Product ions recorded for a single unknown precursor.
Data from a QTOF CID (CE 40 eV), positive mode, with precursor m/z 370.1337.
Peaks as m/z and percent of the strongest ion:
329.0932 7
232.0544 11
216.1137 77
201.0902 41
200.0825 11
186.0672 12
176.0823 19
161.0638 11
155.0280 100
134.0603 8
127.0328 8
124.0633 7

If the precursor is [M+H]+, then M = 370.1337 - 1.0073 = 369.1264 Da.
Filtering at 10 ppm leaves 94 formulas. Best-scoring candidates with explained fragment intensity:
C18H19N5O2S +1.3 ppm, 100%
C16H21FN3O4P +2.9 ppm, 100%
C15H17F2N5O4 +4.2 ppm, 100%
C15H18ClF2N7 -4.3 ppm, 100%
Candidates C18H19N5O2S and C15H17F2N5O4 share identical fragment coverage; final call C18H19N5O2S (+1.3 ppm, RDBE 12).
Major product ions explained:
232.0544 C11H10N3OS+, loss of C7H10N2O
216.1137 C12H14N3O+, loss of C6H6N2OS
200.0825 C11H10N3O+, loss of C7H10N2OS
186.0672 C10H8N3O+, loss of C8H12N2OS
176.0823 C9H10N3O+, loss of C9H10N2OS
155.0280 C6H7N2OS+, loss of C12H13N3O
127.0328 C5H7N2S+, loss of C13H13N3O2
Putative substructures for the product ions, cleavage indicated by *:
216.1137 *c1nnc(-c2ccccc2OC)n1CC=C
200.0825 *Oc1ccccc1-c1nnc(*)n1CC=C
186.0672 *Cn1c(*)nnc1-c1ccccc1OC
176.0823 *c1nnc(-c2ccccc2OC)n1*
The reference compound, C=CCn1c(SCc2nc(C)cc(O)n2)nnc1-c1ccccc1OC, has the formula C18H19N5O2S.
